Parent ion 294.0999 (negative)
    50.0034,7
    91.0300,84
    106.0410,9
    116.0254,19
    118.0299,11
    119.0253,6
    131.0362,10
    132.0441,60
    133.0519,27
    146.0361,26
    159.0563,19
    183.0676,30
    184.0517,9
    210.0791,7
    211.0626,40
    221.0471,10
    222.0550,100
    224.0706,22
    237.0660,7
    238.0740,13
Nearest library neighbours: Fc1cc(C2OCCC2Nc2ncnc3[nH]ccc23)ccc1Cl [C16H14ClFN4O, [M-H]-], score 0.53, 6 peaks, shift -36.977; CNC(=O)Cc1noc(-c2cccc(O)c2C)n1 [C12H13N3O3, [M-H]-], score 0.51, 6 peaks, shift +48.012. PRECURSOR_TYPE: [M-H]-. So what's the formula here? C15H13N5O2. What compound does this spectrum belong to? 2-methyl-6-({7H-pyrrolo[2,3-d]pyrimidin-4-yl}amino)-3,4-dihydro-2H-1,4-benzoxazin-3-one. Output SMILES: CC1Oc2ccc(Nc3ncnc4[nH]ccc34)cc2NC1=O. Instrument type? Orbitrap ID-X. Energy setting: NCE 60%.
